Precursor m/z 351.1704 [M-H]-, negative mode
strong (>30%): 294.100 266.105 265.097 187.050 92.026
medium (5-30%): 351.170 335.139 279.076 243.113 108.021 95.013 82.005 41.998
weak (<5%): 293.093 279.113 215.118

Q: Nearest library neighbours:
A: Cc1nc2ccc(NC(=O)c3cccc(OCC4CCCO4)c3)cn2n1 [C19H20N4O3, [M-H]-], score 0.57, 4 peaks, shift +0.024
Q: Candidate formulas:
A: C11H22F2N8O3 (-1.8 ppm), C21H27ClF2 (+2.1 ppm), C21H24N2O3 (-2.9 ppm), C15H29ClN2O5 (+3.3 ppm); 23 CHNOPSFCl formulas within 5 ppm
Q: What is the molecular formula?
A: C21H24N2O3
Q: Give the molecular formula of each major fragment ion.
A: 335.139 C20H19N2O3-, 294.100 C17H14N2O3-, 266.105 C16H14N2O2-, 265.097 C16H13N2O2-, 243.113 C14H15N2O2-, 187.050 C10H7N2O2-, 92.026 C6H4O-, 41.998 CNO-
Q: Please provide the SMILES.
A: COc1cccc(C(=O)Nc2ccc3c(c2)CCC(=O)N3CC(C)C)c1
Q: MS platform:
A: Orbitrap ID-X
Q: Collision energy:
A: NCE 60
